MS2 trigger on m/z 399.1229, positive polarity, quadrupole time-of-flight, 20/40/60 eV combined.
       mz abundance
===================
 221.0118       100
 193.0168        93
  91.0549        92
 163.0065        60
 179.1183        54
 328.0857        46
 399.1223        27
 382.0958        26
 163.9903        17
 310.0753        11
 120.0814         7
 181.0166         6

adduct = [M+H]+
candidate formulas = C18H24ClN2O4P (-1.5 ppm), C20H19ClN4O3 (+2.7 ppm), C13H26F3O6PS (+4.1 ppm), C13H16ClFN10O2 (+6.5 ppm); 188 CHNOPSFCl formulas within 10 ppm
formula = C20H19ClN4O3
fragments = 382.0958 C20H17ClN3O3+; 328.0857 C17H15ClN3O2+; 221.0118 C10H6ClN2O2+; 193.0168 C9H6ClN2O+; 179.1183 C10H15N2O+; 163.9903 C8H3ClNO+; 163.0065 C8H4ClN2+; 91.0549 C7H7+
smiles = NC(=O)CCN(Cc1ccccc1)C(=O)Cn1cnc2cc(Cl)ccc2c1=O
